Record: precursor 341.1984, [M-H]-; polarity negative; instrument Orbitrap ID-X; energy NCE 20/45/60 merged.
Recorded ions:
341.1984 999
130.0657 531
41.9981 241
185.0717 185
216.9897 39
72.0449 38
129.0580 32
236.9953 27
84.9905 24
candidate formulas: C19H26N4O2 (+0.3 ppm), C15H31FO7 (+0.9 ppm), C14H29F3N4S (-2.4 ppm), C17H31N2O3P (-4.5 ppm), C12H23FN10O (+4.8 ppm); 18 CHNOPSFCl formulas within 5 ppm
formula: C19H26N4O2
fragments: 185.0717 C11H9N2O-; 130.0657 C9H8N-; 129.0580 C9H7N-; 72.0449 C3H6NO-; 41.9981 CNO-
smiles: CC(=O)N(C)C1CCN(C(=O)NCCc2cccc3[nH]ccc23)CC1
